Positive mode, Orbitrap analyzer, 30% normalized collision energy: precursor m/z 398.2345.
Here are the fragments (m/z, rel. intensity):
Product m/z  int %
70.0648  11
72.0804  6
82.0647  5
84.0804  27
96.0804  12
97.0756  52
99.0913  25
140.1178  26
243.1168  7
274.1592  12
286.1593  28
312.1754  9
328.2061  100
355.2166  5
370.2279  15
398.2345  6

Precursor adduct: [M+H]+. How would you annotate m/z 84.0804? C5H10N+. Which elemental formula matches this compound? C25H27N5. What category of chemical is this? Benzenoids > Dibenzocycloheptenes. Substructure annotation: tertiary amine; benzene ring. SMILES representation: c12ccccc1C(=C1CCN(CCCCc3nn[nH]n3)CC1)c1ccccc1C=C2. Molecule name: AT-56.
